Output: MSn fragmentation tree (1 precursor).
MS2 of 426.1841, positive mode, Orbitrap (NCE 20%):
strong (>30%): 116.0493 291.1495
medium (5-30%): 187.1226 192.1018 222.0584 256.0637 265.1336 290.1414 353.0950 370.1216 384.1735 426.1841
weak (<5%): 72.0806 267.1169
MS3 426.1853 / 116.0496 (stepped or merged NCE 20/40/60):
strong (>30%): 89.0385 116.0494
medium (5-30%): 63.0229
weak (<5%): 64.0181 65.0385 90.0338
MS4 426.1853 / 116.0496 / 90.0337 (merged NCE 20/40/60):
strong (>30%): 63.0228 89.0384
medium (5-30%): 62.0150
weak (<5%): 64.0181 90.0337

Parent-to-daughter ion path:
C23H28N3O3S+, minus C15H22N2O3S gives C8H6N+, minus C2H2 gives C6H4N+
{"adduct": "[M+H]+", "formula": "C23H27N3O3S", "smiles": "O=S(=O)(c1ccc2c(c1)N(C(C)=O)CCC2)N(Cc1ccc(C#N)cc1)CC(C)C"}
